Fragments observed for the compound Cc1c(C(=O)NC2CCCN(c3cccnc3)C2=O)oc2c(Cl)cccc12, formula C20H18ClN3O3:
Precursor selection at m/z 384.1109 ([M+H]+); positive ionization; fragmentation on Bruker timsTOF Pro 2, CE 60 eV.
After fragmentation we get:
Large, over 30%: m/z 147.0927, 193.0059 [C10H6ClO2+]
Medium, 5 to 30%: m/z 78.0345 [C5H4N+], 79.0418 [C5H5N+], 94.0532 [C5H6N2+], 101.0391 [C8H5+], 102.0464 [C8H6+], 105.0451 [C6H5N2+], 107.0610 [C6H7N2+], 119.0615, 121.0403 [C6H5N2O+], 132.0689 [C8H8N2+], 137.0159 [C8H6Cl+], 145.0764 [C9H9N2+], 165.0108 [C9H6ClO+]
Small, up to 5%: m/z 149.0160 [C9H6Cl+]
CCS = 198.9
